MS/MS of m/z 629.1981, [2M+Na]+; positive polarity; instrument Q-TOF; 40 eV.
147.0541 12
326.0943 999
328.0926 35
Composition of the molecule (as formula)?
C15H17N3O2S
Unsaturation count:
9
Structure, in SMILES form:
Cc1ccc(CSc2nnc(CN3CCCC3=O)o2)cc1
